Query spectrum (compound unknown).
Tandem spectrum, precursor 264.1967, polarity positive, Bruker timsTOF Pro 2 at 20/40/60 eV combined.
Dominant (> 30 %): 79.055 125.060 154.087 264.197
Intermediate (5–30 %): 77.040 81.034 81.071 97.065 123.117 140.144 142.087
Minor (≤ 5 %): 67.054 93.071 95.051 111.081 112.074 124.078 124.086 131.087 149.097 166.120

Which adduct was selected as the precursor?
[M+H-H2O]+
Composition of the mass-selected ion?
C16H26NO2+
Identify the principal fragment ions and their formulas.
154.087 C8H12NO2+, 142.087 C7H12NO2+, 125.060 C7H9O2+, 123.117 C9H15+, 81.071 C6H9+, 81.034 C5H5O+, 79.055 C6H7+, 77.040 C6H5+
Suggest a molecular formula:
C16H27NO3
Rings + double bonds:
4
Annotation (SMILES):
O=C(NCC(CO)C1CCCCC1)C1CC2CCC1O2
